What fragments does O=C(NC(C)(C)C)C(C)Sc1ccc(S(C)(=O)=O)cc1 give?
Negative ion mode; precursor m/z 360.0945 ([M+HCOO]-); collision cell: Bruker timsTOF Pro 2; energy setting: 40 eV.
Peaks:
{"peaks": [[186.989,100,"C7H7O2S2-"],[199.997,27],[215.020,12,"C9H11O2S2-"],[171.966,9,"C6H4O2S2-"],[137.006,6,"C7H5OS-"],[123.998,6,"C6H4OS-"],[184.974,5,"C7H5O2S2-"],[171.012,5],[188.984,3],[78.986,2,"CH3O2S-"]]}
